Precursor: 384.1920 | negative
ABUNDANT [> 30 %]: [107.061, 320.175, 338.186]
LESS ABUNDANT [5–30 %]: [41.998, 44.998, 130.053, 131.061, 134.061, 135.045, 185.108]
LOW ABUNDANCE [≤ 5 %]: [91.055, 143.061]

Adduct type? [M+HCOO]-. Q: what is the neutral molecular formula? C20H25N3O2. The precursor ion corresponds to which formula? C21H26N3O4-. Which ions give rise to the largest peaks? 338.186 C20H24N3O2-; 320.175 C20H22N3O-; 134.061 C8H8NO-; 107.061 C6H7N2-; 41.998 CNO-. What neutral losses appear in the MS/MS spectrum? CH2O2 (formic acid from the adduct) to 338.186. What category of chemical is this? Benzenoids > Benzene and substituted derivatives > Anilides. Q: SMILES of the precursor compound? Cc1ccc(C(=O)NCCCCCC(=O)Nc2ccccc2N)cc1. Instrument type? Orbitrap ID-X, MSn scans merged into one pseudo-MS2. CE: NCE 15/20/40/60 merged.
